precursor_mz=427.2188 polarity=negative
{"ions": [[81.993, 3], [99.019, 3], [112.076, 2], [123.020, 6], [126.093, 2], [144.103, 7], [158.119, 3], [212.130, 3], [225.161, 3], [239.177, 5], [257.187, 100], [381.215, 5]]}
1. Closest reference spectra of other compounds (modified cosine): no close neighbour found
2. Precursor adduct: [M+HCOO]-
3. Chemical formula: C18H30N4O5
4. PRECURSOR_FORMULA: C19H31N4O7-
5. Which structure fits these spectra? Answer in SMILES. COC(CC(C)C)C(=O)NCC1(O)CCN(C(=O)Cc2nonc2C)CC1
6. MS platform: Bruker timsTOF Pro 2
7. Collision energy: 40 eV
8. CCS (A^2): 206.1
